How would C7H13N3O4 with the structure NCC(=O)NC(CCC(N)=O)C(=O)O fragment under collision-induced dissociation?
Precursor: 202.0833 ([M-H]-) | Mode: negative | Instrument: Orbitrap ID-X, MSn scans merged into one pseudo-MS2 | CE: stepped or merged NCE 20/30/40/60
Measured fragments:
ions <- data.frame(masses = c(202.083, 184.072, 158.093, 145.062, 140.083, 128.035, 127.051, 109.041, 99.056, 73.040, 58.029, 41.998),
  heights = c(56, 52, 14, 26, 75, 12, 38, 33, 8, 100, 4, 30))
